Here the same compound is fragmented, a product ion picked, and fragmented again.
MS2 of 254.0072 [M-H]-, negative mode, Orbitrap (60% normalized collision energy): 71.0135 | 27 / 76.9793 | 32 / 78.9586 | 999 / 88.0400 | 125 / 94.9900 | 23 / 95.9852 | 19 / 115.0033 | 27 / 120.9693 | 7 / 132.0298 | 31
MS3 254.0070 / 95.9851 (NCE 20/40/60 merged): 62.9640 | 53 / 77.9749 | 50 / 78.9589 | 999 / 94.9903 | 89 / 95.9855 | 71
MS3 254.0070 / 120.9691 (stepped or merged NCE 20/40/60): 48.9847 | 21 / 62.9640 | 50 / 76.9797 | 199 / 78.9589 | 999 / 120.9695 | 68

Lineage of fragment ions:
C6H9NO8P-, minus C4H7NO4 gives C2H2O4P-
Which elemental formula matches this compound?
C6H10NO8P
Likely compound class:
Amino acids, peptides, and analogues
What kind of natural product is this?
Amino acids and Peptides; Small peptides; Dipeptides
Structure, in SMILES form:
O=C(O)CC(NC(=O)CP(=O)(O)O)C(=O)O
Identity:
Sparfosic acid
What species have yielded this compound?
Arabidopsis thaliana
